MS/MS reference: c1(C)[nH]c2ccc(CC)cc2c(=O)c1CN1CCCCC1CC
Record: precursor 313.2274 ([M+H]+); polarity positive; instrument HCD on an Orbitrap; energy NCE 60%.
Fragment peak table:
55.0539 4 C4H7+
69.0695 4 C5H9+
114.1274 19 C7H16N+
119.0488 3
172.1120 5 C12H14N+
185.0835 9 C12H11NO+
200.1070 100 C13H14NO+
